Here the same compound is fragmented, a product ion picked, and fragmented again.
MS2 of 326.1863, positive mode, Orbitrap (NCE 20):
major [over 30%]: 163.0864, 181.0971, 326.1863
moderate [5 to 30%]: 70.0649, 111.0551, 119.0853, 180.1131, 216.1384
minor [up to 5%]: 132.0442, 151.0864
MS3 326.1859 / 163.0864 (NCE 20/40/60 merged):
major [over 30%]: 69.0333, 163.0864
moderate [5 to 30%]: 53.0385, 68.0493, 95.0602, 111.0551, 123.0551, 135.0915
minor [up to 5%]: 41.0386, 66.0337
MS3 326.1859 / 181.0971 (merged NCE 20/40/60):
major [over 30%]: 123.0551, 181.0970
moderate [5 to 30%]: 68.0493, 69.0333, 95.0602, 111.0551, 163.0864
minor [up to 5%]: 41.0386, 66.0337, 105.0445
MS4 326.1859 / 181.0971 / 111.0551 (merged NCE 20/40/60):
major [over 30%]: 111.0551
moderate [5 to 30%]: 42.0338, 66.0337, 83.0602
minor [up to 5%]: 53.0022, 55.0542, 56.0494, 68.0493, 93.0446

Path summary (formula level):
C19H24N3O2+, minus C10H13NO gives C9H11N2O+
Q: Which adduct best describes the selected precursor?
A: [M+H]+
Q: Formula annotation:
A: C19H23N3O2
Q: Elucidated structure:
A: c1(C(CC)C(=O)N2CC(Cn3nc(C)ccc3=O)C2)ccccc1
